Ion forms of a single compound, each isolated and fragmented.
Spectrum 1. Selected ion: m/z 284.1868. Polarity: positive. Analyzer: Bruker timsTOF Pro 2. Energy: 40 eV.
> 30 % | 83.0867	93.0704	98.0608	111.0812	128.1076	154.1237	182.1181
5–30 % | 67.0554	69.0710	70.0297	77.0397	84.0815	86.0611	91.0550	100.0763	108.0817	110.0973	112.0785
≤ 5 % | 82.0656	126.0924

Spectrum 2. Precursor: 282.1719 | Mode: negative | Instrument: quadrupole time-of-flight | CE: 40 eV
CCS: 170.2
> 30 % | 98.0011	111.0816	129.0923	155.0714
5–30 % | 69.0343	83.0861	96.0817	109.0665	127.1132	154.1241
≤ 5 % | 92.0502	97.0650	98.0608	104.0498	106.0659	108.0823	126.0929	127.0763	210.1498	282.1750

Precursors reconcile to 283.1795 from 284.1868 as [M+H]+; 283.1792 from 282.1719 as [M-H]-.
{"formula": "C15H25NO4", "fragments": "from the [M-H]- precursor, 155.0714 C8H11O3-, 129.0923 C7H13O2-, 111.0816 C7H11O-, 98.0011 C4H2O3-, 69.0343 C4H5O-", "smiles": "CC(C)CC(CC(=O)O)C(=O)N1CCOCC2(CC2)C1"}
